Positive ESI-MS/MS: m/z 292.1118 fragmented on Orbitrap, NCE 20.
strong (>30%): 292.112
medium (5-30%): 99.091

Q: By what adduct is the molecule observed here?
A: [M+H]+
Q: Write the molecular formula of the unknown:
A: C14H17N3O2S
Q: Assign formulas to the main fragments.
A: 99.091 C5H11N2+
Q: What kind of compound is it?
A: Isoquinolines and derivatives
Q: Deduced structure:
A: O=S(=O)(c1cccc2cnccc12)N1CCCNCC1
Q: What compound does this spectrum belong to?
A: Fasudil
